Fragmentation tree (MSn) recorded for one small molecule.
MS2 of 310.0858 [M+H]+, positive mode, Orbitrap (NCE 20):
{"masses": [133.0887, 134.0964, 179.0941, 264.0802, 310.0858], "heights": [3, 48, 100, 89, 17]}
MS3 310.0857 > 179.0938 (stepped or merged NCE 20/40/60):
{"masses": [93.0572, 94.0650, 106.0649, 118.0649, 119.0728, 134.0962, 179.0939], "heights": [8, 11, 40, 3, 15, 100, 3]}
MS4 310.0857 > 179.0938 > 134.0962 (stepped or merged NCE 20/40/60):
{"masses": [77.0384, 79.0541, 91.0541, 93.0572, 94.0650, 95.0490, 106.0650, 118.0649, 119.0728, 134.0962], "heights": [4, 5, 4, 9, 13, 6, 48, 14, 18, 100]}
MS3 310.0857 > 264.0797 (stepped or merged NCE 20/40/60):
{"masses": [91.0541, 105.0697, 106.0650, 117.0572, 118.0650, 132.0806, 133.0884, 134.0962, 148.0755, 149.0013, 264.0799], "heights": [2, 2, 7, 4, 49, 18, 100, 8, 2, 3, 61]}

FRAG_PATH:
C13H16N3O4S+ -(C3H3N2O2S)-> C10H13NO2+ -(CHO2)-> C9H12N+
C13H16N3O4S+ -(CH2O2)-> C12H14N3O2S+
Q: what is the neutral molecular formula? C13H15N3O4S
So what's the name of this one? 2-[4-(1H-imidazole-4-sulfonamido)phenyl]-2-methylpropanoic acid
What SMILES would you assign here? c1(C(C)(C)C(=O)O)ccc(NS(=O)(=O)c2cnc[nH]2)cc1
